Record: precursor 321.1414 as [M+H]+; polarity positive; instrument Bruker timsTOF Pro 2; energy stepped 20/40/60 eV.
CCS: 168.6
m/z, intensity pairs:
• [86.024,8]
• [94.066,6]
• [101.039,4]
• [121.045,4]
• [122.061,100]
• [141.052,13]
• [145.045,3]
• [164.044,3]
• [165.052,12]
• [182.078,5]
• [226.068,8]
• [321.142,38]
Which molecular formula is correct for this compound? C17H18F2N2O2
SMILES: Cc1ccc(C(=O)N2CC(O)CC2c2cc(F)ccc2F)n1C
